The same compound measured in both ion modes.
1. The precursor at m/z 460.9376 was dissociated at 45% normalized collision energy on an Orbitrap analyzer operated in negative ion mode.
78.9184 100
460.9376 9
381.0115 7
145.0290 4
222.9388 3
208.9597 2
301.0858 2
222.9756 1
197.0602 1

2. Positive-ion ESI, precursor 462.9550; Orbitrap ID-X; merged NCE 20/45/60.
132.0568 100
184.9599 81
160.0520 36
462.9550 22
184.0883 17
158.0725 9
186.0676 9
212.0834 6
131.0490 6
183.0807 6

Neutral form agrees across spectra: 461.9449 from 460.9376 as [M-H]-; 461.9477 from 462.9550 as [M+H]+.
{"formula": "C20H16Br2O3", "fragments": "from the [M+H]+ precursor, 186.0676 C12H10O2+; 184.0883 C13H12O+; 160.0520 C10H8O2+; 158.0725 C11H10O+; 132.0568 C9H8O+", "name": "Histone Acetyltransferase Inhibitor II", "smiles": "O=C1C(=Cc2ccc(O)c(Br)c2)CCCC1=Cc1ccc(O)c(Br)c1"}
